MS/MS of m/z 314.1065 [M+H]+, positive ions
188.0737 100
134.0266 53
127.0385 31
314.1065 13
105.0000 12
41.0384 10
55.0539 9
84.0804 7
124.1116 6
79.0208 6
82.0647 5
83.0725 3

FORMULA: C14H19NO5S
FRAGMENTS: 188.0737 C8H14NO2S+, 134.0266 C4H8NO2S+, 127.0385 C6H7O3+
DIAGNOSTIC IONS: 84.0804 = tetrahydropyridinium (piperidine type)
SMILES: c1c(OC2CCN(S(=O)(=O)C3CC3)CC2)cc(C)oc1=O
INSTRUMENT: Orbitrap ID-X
COLLISION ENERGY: NCE 15/20/60 merged
